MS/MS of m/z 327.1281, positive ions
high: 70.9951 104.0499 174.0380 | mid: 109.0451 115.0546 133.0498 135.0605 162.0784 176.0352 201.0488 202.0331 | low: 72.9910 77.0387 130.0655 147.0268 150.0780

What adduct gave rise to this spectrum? [M+H]+. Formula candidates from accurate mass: C17H18N4OS (+2.1 ppm), C9H19F5N4OS (+2.6 ppm), C14H28ClO2PS (-8.6 ppm); 54 CHNOPSFCl formulas within 10 ppm. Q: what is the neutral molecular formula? C17H18N4OS. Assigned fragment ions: 202.0331 C11H8NOS+, 201.0488 C11H9N2S+, 174.0380 C10H8NS+. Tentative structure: O=C(Cc1csc(-c2ccccc2)n1)NCCCn1ccnc1. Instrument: Bruker timsTOF Pro 2. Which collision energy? 60 eV. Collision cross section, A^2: 174.9.
